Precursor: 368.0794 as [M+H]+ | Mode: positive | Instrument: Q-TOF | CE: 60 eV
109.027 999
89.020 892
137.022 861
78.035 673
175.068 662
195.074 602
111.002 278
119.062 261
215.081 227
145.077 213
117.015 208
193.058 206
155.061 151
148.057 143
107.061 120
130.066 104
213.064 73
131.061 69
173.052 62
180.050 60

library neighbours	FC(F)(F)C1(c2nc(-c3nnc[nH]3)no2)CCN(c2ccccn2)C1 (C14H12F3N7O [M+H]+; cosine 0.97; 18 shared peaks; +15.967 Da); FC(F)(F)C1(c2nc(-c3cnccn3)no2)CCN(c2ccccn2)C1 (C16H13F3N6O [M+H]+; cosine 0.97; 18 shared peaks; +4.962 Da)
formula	C15H12F3N5OS
precursor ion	C15H13F3N5OS+
fragments	215.081 C10H10F3N2+; 213.064 C10H8F3N2+; 193.058 C7H8F3N2O+; 173.052 C7H7F2N2O+; 131.061 C8H7N2+; 109.027 C4H4F3+; 89.020 C4H3F2+
smiles	FC(F)(F)C1(c2nc(-c3ccsn3)no2)CCN(c2ccccn2)C1
